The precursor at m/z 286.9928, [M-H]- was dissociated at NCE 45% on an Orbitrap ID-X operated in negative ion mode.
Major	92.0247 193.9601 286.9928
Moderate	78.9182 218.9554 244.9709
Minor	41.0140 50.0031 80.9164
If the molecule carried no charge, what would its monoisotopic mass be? 288.0011. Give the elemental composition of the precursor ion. C12H8BrN4-. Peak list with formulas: 193.9601 C8H5BrN-, 92.0247 C4H2N3-, 78.9182 Br-. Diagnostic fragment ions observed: 78.9182 = bromide. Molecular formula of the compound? C12H9BrN4. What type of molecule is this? Indoles and derivatives. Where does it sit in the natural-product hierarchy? Alkaloids > Histidine alkaloids. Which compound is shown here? 4-(5-bromo-1H-indol-3-yl)pyrimidin-2-amine. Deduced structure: Nc1nccc(-c2c[nH]c3ccc(Br)cc23)n1. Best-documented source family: Polyclinidae.
